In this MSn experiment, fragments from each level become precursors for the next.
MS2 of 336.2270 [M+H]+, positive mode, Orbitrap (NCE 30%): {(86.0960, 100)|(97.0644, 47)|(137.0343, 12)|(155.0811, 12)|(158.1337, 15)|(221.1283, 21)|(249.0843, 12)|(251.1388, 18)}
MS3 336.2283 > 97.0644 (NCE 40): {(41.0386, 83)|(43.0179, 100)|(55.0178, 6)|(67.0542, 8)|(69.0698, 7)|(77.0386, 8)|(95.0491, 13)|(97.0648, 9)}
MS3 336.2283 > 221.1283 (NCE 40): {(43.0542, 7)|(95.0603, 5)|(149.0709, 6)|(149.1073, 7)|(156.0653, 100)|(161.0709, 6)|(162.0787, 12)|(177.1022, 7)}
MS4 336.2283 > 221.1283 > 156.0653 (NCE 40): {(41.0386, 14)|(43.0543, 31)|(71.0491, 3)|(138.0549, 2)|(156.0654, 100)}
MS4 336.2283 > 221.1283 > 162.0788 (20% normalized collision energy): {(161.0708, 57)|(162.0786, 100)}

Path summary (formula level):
C18H30N3O3+ -(C12H21N3O2)-> C6H9O+
C18H30N3O3+ -(C6H13NO)-> C12H17N2O2+ -(C3H7O)-> C9H10N2O+
Which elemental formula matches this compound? C18H29N3O3
SMILES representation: CC(C)c1cc(C(=O)NCC2(N3CCCCC3)CCOCC2)no1
